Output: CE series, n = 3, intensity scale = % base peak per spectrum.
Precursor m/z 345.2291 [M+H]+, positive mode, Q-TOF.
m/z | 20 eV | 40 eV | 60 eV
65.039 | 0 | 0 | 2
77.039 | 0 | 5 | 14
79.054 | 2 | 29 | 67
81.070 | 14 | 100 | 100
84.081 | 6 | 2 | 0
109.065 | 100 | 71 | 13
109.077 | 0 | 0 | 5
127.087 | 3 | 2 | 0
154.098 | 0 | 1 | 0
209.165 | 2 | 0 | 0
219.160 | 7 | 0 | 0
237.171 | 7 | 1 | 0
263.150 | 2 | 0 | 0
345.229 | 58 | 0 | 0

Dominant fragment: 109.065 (C7H9O+) at low energy, 81.070 (C6H9+) at high energy.
Which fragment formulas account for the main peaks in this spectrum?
109.065 C7H9O+, 81.070 C6H9+, 79.054 C6H7+, 77.039 C6H5+
Molecular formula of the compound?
C19H28N4O2
Annotated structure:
CCn1cc(CC(=O)NC2CCN(C(=O)C34CCCC3C4)CC2)cn1
